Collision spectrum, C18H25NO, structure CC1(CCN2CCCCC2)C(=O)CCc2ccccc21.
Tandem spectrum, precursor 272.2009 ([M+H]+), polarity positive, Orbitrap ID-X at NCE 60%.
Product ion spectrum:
STRONG (above 30% of base peak)	43.0177 [C2H3O+],131.0855 [C10H11+],187.1121 [C13H15O+],117.0698 [C9H9+]
MEDIUM (5-30%)	159.0806 [C11H11O+],145.1012 [C11H13+],145.0649 [C10H9O+],143.0856 [C11H11+],59.0490 [C3H7O+],129.0699 [C10H9+],159.1170 [C12H15+],141.0699 [C11H9+],86.0962 [C5H12N+],91.0542 [C7H7+]
WEAK (below 5%)	169.1015 [C13H13+],157.1013 [C12H13+]
